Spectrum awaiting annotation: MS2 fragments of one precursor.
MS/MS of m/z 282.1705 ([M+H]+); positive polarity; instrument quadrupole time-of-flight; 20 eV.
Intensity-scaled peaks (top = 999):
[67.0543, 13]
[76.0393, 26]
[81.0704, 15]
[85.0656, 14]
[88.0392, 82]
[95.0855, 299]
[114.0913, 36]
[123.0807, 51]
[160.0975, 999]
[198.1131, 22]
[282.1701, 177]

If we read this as [M+H]+, the neutral should be 282.1705 - 1.0073 = 281.1632 Da.
12 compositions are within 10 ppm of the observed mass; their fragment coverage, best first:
C15H23NO4 +1.8 ppm, 100%
C9H24N5O3P +5.5 ppm, 97%
C8H20FN7O3 +7.3 ppm, 97%
C12H24FNO5 -2.2 ppm, 74%
Selected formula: C15H23NO4 (error +1.8 ppm, RDBE 5).
Interpreting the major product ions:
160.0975 C7H14NO3+, loss of C8H10O
123.0807 C8H11O+, loss of C7H13NO3
114.0913 C6H12NO+, loss of C9H12O3
95.0855 C7H11+, loss of C8H13NO4
88.0392 C3H6NO2+, loss of C12H18O2
Give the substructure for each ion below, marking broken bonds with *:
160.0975 *N(CC(=O)O)C1CCOCC1
123.0807 *C(=O)CC1=CCCCC1
114.0913 *CN(*)C1CCOCC1
95.0855 *CC1=CCCCC1
Annotation: C1CC(N(CC(=O)O)C(=O)CC2=CCCCC2)CCO1, C15H23NO4
